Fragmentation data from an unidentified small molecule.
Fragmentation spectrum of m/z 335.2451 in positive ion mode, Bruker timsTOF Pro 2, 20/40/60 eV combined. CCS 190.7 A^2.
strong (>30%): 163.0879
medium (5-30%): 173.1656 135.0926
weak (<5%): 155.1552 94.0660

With [M+H]+ as the ion type, we get M = 335.2451 - 1.0073 = 334.2378.
Within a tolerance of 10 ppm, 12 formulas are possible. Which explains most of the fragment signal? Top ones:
C11H30N10S +0.8 ppm, 15%
C18H30N4O2 +2.8 ppm, 100%
C13H31ClN8 +5.4 ppm, 93%
C13H28F2N8 -8.0 ppm, 15%
Final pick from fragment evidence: C18H30N4O2, at +2.8 ppm, RDBE 6.
Top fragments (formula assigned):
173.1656 C9H21N2O+, loss of C9H10N2O
163.0879 C9H11N2O+, loss of C9H20N2O
135.0926 C8H11N2+, loss of C10H20N2O2
Fragment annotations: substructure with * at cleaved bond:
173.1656 *N1CCN(CC(C)(C)O)C(C)C1
163.0879 *C(=O)Nc1c(C)cc(C)nc1C
135.0926 *Nc1c(C)cc(C)nc1C
Pretty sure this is Cc1cc(C)c(NC(=O)N2CCN(CC(C)(C)O)C(C)C2)c(C)n1 - formula checks out as C18H30N4O2.
Stereochemical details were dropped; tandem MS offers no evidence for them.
